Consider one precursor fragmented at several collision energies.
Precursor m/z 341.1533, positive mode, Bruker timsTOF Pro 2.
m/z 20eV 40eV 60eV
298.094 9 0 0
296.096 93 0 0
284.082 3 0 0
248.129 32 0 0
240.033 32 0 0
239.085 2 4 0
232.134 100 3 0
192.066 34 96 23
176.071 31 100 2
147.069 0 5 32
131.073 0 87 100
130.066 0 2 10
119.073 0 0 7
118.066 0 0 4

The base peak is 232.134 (C14H18NO2+) when the collision energy is low and 131.073 (C9H9N+) when it is high.
Q: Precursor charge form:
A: [M+H]+
Q: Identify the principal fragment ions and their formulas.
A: 296.096 C14H18NO4S+, 240.033 C10H10NO4S+, 232.134 C14H18NO2+, 176.071 C10H10NO2+, 147.069 C9H9NO+, 131.073 C9H9N+
Q: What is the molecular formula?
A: C16H24N2O4S
Q: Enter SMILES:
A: CN(C)S(=O)(=O)c1ccc2c(c1)CCN2CC(=O)OC(C)(C)C
Q: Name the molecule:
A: tert-butyl 2-[5-(dimethylsulfamoyl)-2,3-dihydro-1H-indol-1-yl]acetate
